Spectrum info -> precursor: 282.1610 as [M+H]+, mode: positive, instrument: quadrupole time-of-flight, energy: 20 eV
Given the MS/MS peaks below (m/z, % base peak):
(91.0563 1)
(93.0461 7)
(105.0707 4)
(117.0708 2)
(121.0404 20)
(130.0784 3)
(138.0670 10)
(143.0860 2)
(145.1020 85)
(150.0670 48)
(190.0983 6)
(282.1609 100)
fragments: 150.0670 C7H8N3O+, 145.1020 C11H13+, 138.0670 C6H8N3O+, 121.0404 C6H5N2O+, 93.0461 C5H5N2+
formula: C17H19N3O
smiles: Cc1cnc(C(=O)N2CCC(c3ccccc3C)C2)cn1
name: 2-methyl-5-[3-(2-methylphenyl)pyrrolidine-1-carbonyl]pyrazine
